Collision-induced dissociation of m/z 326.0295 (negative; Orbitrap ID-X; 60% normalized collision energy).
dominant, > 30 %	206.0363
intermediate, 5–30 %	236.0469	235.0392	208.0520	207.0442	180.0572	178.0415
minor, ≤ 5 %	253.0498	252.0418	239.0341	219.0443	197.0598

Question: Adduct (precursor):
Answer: [M-H]-
Question: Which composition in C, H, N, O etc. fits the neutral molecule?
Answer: C16H9NO7
Question: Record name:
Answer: Aristolochic acid C
Question: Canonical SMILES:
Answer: c12c(cc(C(=O)O)c3c([N+](=O)[O-])cc4ccc(O)cc4c13)OCO2
